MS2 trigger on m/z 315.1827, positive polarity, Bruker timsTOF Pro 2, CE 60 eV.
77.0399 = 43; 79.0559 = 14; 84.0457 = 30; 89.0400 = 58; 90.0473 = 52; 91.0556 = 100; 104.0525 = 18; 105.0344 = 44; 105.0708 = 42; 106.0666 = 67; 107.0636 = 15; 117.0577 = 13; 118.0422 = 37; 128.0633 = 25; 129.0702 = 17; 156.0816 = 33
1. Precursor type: [M+H]+
2. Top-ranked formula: C17H22N4O2
3. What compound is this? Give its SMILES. c1cc(Cn2nc(C)cc2C)ccc1C(=O)NCCCC(N)=O
